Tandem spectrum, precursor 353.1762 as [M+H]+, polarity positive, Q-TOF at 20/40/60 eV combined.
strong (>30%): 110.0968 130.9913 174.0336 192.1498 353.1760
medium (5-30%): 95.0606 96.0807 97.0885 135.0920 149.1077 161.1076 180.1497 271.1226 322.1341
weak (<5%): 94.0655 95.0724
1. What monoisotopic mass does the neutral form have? 352.1681
2. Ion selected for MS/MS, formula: C15H25N6O2S+
3. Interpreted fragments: 192.1498 C11H18N3+, 130.9913 C3H3N2O2S+, 110.0968 C7H12N+
4. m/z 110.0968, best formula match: C7H12N+
5. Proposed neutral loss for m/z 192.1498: C4H7N3O2S
6. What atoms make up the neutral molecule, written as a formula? C15H24N6O2S
7. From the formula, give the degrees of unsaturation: 7
8. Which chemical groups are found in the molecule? tertiary amine, sulfonamide, piperidine, imidazole, pyrazole
9. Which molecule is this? N-methyl-N-{[(2R,3S)-1-methyl-2-(1-methyl-1H-pyrazol-5-yl)piperidin-3-yl]methyl}-1H-imidazole-4-sulfonamide
10. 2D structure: CN1CCCC(CN(C)S(=O)(=O)c2c[nH]cn2)C1c1ccnn1C
